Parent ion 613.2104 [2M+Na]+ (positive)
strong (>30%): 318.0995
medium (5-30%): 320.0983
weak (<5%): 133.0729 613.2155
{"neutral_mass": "295.1103", "formula": "C12H17N5O2S", "fragments": "318.0995 C12H17N5NaO2S+", "groups": "sulfonamide, imidazole, pyrimidine", "smiles": "Cc1cc(C)nc(NS(=O)(=O)c2cn(C(C)C)cn2)n1", "instrument": "Bruker timsTOF Pro 2", "collision_energy": "stepped 20/40/60 eV", "ccs": "242.8"}
